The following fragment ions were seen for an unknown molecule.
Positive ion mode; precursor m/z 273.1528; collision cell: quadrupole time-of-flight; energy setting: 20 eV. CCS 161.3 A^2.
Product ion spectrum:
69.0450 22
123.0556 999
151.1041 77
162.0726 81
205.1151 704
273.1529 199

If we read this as [M+H]+, the neutral should be 273.1528 - 1.0073 = 272.1455 Da.
Mass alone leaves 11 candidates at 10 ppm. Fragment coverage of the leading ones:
C14H22ClFN2 -0.1 ppm, 39%
C12H18F2N4O +2.4 ppm, 100%
C15H17FN4 +6.6 ppm, 43%
With C12H18F2N4O, the peak at m/z 123.0556 becomes C6H7N2O+; with C15H17FN4 it stays unassigned.
Top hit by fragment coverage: C12H18F2N4O [+2.4 ppm, RDBE 5]
Going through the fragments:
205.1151 C9H15F2N2O+, loss of C3H4N2
162.0726 C7H10F2NO+, loss of C5H9N3
151.1041 C6H13F2N2+, loss of C6H6N2O
123.0556 C6H7N2O+, loss of C6H12F2N2
Identification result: 1-[4-(2,2-difluoroethyl)piperazin-1-yl]-3-(1H-pyrazol-1-yl)propan-1-one (C12H18F2N4O) with SMILES O=C(CCn1cccn1)N1CCN(CC(F)F)CC1.
